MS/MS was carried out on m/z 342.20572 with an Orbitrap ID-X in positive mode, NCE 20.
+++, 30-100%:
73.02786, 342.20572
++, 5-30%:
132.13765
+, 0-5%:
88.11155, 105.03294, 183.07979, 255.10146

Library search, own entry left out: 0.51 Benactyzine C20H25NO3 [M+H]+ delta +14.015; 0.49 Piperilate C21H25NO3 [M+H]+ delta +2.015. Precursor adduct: [M]+. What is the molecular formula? C21H28NO3+. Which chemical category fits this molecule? Diphenylmethanes. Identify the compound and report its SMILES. CC[N+](C)(CC)CCOC(=O)C(O)(c1ccccc1)c1ccccc1. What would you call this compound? Methylbenactyzium.
